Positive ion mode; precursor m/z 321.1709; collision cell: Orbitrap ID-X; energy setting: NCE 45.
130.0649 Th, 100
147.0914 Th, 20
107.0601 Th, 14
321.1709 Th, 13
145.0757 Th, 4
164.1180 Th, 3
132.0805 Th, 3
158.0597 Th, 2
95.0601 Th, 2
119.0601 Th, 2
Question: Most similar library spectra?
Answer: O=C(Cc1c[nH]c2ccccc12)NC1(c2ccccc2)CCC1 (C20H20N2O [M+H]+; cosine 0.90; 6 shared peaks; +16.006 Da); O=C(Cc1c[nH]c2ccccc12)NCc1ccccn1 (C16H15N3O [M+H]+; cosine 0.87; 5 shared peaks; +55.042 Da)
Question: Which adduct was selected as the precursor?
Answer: [M+H]+
Question: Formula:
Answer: C19H20N4O
Question: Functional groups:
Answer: amide, benzene ring, pyridine, indole, pyrrolidine
Question: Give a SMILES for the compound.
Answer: O=C(Cn1ccc2ccccc21)NC1CCN(c2ccccn2)C1
